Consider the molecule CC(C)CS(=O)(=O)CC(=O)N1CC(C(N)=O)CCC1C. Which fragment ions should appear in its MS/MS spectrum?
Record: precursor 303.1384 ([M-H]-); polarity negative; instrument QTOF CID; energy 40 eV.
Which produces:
m/z 141.1034: 100
m/z 161.0286: 75
m/z 103.9578: 29
m/z 78.9863: 20
m/z 135.0494: 5
m/z 63.9629: 4
